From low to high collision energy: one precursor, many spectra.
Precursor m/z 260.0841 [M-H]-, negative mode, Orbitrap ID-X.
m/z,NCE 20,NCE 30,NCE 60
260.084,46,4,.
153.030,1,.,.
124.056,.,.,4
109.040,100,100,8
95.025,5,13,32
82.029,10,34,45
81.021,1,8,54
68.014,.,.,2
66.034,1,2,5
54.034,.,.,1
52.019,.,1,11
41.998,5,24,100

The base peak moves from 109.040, C5H5N2O-, at the lowest energy to 41.998, CNO-, at the highest.
{"fragments": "109.040 C5H5N2O-; 95.025 C4H3N2O-; 41.998 CNO-", "formula": "C13H12FN3O2", "smiles": "Cc1cc(NC(=O)Cn2cccnc2=O)ccc1F"}
